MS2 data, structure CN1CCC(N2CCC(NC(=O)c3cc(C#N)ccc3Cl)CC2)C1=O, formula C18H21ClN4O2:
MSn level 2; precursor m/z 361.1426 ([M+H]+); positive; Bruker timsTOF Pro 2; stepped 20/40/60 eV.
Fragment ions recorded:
- (82.066, 4)
- (98.060, 4)
- (99.092, 16)
- (110.097, 19)
- (122.097, 4)
- (127.087, 38)
- (163.991, 22)
- (181.134, 21)
- (233.048, 8)
- (247.064, 5)
- (290.106, 32)
- (361.144, 100)
